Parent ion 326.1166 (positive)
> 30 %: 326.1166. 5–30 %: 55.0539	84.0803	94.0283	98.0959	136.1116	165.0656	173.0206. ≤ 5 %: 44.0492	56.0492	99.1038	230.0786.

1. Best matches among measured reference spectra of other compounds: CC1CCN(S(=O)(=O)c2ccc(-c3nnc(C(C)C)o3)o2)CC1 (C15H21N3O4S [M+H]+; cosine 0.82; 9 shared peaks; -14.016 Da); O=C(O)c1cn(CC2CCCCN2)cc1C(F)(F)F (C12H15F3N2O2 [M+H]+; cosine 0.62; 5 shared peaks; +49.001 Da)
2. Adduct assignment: [M+H]+
3. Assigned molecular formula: C14H19N3O4S
4. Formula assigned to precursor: C14H20N3O4S+
5. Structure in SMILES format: CCc1nnc(-c2ccc(S(=O)(=O)N3CCCC(C)C3)o2)o1
6. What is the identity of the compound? 1-{[5-(5-ETHYL-1,3,4-OXADIAZOL-2-YL)FURAN-2-YL]SULFONYL}-3-METHYLPIPERIDINE
7. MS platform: Orbitrap ID-X
8. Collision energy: merged NCE 20/45/60
